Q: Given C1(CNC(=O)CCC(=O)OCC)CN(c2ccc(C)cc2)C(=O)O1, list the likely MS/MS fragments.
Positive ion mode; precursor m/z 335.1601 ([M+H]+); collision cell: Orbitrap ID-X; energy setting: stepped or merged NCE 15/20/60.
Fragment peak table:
medium [5-30%]	101.0231 [C4H5O3+] 129.0546 [C6H9O3+] 73.0281 [C3H5O2+] 120.0806 [C8H10N+] 55.0176 [C3H3O+]
tall [>30%]	289.1186 [C15H17N2O4+] 146.0964 [C10H12N+] 131.0727 [C9H9N+]
